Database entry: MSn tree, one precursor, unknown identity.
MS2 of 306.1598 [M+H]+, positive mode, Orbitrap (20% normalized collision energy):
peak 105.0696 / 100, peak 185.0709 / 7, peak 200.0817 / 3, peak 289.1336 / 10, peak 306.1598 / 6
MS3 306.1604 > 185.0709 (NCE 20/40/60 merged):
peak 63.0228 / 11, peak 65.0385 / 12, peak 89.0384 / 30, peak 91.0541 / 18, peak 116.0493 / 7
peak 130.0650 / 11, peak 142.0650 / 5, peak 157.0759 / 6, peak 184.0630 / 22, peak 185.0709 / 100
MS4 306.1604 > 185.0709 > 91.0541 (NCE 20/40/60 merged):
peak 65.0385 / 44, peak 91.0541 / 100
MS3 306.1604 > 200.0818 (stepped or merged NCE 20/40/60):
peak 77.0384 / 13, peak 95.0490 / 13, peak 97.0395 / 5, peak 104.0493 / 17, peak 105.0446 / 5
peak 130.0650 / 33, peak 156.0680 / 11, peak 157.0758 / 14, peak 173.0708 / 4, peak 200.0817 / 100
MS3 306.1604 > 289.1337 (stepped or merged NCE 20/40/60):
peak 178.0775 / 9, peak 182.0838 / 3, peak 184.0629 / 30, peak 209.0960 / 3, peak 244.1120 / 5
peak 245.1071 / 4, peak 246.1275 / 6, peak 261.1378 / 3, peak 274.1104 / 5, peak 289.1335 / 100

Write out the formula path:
C19H20N3O+ -(C8H11N)-> C11H9N2O+ -(C4H2N2O)-> C7H7+
C19H20N3O+ -(C8H10)-> C11H10N3O+
C19H20N3O+ -(H3N)-> C19H17N2O+
{"formula": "C19H19N3O", "smiles": "c1ccc(Oc2ncccn2)cc1CNCc1ccc(C)cc1", "name": "N-(4-methylbenzyl)-N-[3-(2-pyrimidinyloxy)benzyl]amine"}
